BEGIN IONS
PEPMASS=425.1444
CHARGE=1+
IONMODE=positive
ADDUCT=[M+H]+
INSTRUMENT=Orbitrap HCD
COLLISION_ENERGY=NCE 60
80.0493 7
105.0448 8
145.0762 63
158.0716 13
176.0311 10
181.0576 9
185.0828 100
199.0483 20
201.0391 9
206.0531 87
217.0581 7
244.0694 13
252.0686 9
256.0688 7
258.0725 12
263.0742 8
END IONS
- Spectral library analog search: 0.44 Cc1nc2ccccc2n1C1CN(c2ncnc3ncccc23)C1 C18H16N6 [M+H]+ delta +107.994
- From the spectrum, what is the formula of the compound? C20H15F3N8
- State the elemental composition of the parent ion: C20H16F3N8+
- Note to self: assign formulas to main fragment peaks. 199.0483 C9H6F3N2+, 181.0576 C9H7F2N2+, 105.0448 C6H5N2+
- What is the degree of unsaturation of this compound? 16
- What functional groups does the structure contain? benzene ring; pyrazole; aryl fluoride
- Report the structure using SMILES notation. Cn1cc2cc(C(F)(F)c3nnc4ccc(-c5cnn(C6CC6)c5)nn34)c(F)cc2n1
- Known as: Bozitinib
